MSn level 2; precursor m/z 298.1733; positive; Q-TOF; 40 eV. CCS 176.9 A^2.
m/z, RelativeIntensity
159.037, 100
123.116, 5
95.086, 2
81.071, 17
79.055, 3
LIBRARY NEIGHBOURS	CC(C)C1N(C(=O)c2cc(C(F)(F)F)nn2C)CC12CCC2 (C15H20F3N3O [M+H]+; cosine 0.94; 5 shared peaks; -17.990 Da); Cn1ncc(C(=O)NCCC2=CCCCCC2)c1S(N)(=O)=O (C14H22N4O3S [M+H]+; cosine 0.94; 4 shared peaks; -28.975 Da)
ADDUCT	[M+H-H2O]+
FORMULA	C15H23F2N3O2
PRECURSOR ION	C15H22F2N3O+
RDBE	5
SMILES	Cn1nc(C(=O)NCC2(O)CCC(C)(C)CC2)cc1C(F)F
NAME	5-(difluoromethyl)-N-[(1-hydroxy-4,4-dimethylcyclohexyl)methyl]-1-methyl-1H-pyrazole-3-carboxamide
